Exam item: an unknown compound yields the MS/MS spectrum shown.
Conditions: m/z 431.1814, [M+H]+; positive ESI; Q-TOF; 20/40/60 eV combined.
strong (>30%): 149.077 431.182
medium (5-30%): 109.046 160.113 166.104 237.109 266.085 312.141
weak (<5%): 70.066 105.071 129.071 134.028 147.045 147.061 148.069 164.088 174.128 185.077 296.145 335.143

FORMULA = C23H27FN2O3S
GROUPS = amide, sulfonamide, benzene ring, pyrrolidine, aryl fluoride
SMILES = O=C(CCc1ccc(S(=O)(=O)N2CCCC2)cc1)N1CCCC1c1ccc(F)cc1
